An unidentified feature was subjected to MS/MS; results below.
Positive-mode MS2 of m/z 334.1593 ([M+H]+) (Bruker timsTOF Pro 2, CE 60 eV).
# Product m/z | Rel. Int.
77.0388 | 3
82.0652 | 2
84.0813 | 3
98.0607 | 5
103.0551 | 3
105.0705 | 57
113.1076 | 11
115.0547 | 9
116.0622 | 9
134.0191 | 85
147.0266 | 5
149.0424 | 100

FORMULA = C17H23N3O2S
SMILES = Cc1ccc2c(c1)SC(C(=O)N1CCCN(CC(N)=O)CC1)C2
